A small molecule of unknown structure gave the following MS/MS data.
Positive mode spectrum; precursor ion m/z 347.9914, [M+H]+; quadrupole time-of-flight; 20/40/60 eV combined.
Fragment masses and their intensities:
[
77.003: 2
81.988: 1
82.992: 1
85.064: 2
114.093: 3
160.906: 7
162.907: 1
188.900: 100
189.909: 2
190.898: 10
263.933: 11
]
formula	C12H14BrNO4S
groups	carboxylic acid; amide; thiophene; aryl bromide
smiles	O=C(O)CN(C(=O)c1sccc1Br)C1CCOCC1
name	2-[1-(3-bromothiophen-2-yl)-N-(oxan-4-yl)formamido]acetic acid
